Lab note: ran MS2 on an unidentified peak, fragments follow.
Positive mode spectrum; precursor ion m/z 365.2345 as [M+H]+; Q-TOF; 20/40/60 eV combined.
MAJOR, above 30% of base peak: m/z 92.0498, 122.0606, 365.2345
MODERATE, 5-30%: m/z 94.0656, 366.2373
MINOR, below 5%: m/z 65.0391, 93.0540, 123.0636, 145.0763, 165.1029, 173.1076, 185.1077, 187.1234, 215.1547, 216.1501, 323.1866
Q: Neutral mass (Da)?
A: 364.2263
Q: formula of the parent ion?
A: C22H29N4O+
Q: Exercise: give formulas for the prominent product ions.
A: 173.1076 C11H13N2+; 145.0763 C9H9N2+; 122.0606 C7H8NO+; 94.0656 C6H8N+; 92.0498 C6H6N+
Q: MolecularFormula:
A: C22H28N4O
Q: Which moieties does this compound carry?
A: methoxy, tertiary amine, benzene ring, pyridine, piperidine, imidazole
Q: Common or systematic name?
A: 2-{1-[(2-methoxypyridin-3-yl)methyl]piperidin-3-yl}-1-(propan-2-yl)-1H-1,3-benzodiazole
Q: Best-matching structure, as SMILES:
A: COc1ncccc1CN1CCCC(c2nc3ccccc3n2C(C)C)C1
